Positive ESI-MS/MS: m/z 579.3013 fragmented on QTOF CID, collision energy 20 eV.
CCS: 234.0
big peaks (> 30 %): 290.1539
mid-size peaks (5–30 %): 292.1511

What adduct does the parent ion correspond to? [2M+H]+. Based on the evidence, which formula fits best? C12H23N3O3S.
